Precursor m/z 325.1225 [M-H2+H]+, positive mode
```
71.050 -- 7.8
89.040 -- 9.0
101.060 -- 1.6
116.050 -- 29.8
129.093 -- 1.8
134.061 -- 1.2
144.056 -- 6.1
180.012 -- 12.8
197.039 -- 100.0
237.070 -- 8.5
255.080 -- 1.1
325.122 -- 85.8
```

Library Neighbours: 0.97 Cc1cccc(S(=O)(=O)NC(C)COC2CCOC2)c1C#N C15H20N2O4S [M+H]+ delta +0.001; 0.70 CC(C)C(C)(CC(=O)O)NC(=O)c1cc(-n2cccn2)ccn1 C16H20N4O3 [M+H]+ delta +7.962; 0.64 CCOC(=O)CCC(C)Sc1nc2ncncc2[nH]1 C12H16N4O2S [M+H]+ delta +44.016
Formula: C15H22N2O4S
Smiles: CCOCC(=O)Nc1ccc(C)c(S(=O)(=O)NC2CC2)c1C
Instrument: Bruker timsTOF Pro 2
Collision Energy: 20/40/60 eV combined
Ccs: 169.2
